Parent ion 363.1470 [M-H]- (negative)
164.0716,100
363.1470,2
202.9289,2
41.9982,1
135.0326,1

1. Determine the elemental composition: C20H20N4O3
2. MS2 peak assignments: 164.0716 C9H10NO2-
3. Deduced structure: c1cc(-n2cccn2)ccc1CNC(=O)Nc1ccc(C(=O)OCC)cc1
4. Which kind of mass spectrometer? Orbitrap ID-X
5. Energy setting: NCE 20
